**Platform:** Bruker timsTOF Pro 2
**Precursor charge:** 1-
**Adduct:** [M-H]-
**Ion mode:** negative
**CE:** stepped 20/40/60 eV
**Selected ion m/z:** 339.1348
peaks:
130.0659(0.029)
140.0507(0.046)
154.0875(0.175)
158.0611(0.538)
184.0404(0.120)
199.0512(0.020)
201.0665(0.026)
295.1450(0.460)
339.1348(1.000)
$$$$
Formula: C19H20N2O4
Smiles: Cc1c(C(=O)N2CC3CCCC3(C(=O)O)C2)c(O)nc2ccccc12
Name: (3aS,6aR)-2-(2-hydroxy-4-methylquinoline-3-carbonyl)-octahydrocyclopenta[c]pyrrole-3a-carboxylic acid
